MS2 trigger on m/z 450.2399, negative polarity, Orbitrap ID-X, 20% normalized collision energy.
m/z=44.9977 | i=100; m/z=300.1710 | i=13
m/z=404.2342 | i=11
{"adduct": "[M+HCOO]-", "neutral_mass": "405.2416", "formula": "C25H31N3O2", "fragments": "404.2342 C25H30N3O2-; 300.1710 C17H22N3O2-", "rdbe": "12", "smiles": "O=C(NC1CCN(Cc2ccccc2)CC1)C1CC(=O)N(CCc2ccccc2)C1", "name": "N-(1-BENZYLPIPERIDIN-4-YL)-5-OXO-1-(2-PHENYLETHYL)PYRROLIDINE-3-CARBOXAMIDE"}
